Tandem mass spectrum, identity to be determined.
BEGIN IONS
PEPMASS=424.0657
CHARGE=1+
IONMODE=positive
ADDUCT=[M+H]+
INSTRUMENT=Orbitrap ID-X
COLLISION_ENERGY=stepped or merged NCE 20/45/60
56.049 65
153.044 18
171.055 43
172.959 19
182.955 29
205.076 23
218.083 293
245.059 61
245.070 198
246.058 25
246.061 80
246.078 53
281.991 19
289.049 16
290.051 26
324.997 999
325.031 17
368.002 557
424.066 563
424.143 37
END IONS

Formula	C21H18BrN3O2
Smiles	CCCCn1c(=O)nc2n(-c3cccc(Br)c3)c3ccccc3cc-2c1=O
